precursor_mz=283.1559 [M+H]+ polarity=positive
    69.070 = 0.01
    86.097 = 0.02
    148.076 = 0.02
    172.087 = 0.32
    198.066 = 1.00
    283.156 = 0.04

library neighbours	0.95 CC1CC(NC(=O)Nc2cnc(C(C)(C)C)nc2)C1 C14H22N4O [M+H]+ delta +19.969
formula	C16H18N4O
rdbe	10
groups	urea; benzene ring; pyrimidine
smiles	CC1(NC(=O)Nc2cnc(-c3ccccc3)nc2)CCC1
instrument	Orbitrap ID-X
collision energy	30% (normalized)
